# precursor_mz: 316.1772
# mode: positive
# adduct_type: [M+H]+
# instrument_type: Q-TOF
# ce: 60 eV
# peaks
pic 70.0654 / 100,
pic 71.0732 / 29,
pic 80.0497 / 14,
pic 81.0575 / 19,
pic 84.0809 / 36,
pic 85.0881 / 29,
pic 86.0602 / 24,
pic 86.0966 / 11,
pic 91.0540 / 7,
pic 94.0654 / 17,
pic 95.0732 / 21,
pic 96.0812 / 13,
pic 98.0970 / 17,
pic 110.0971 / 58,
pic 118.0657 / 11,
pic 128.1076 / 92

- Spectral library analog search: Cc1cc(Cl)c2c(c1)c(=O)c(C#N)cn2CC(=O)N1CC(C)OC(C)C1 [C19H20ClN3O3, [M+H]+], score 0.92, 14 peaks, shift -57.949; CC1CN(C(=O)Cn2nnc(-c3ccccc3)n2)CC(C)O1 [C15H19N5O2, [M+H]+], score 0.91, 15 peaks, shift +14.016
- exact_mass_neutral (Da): 315.1695
- Which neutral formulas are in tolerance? C16H21N5O2 (+1.3 ppm), C16H29NOS2 (+2.8 ppm), C10H23F2N5O4 (-6.0 ppm), C16H26FNO2S (+9.8 ppm); 24 CHNOPSFCl formulas within 10 ppm
- Elemental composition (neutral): C16H21N5O2
- Substructures: amide, benzene ring, morpholine
- Deduced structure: Cc1ccc(-c2nnn(CC(=O)N3CC(C)OC(C)C3)n2)cc1
- Best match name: 1-(2,6-dimethylmorpholin-4-yl)-2-[5-(4-methylphenyl)-2H-1,2,3,4-tetrazol-2-yl]ethan-1-one
